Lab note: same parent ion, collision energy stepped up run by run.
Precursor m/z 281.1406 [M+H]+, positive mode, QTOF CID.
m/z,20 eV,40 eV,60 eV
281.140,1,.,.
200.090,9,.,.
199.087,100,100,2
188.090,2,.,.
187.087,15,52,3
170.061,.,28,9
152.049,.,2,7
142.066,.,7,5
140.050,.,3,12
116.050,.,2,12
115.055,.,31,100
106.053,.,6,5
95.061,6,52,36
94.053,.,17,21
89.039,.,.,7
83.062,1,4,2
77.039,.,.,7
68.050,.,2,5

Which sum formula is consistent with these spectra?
C16H16N4O
Tentative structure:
Cc1n[nH]cc1CNc1ccc(Oc2ccccc2)cn1
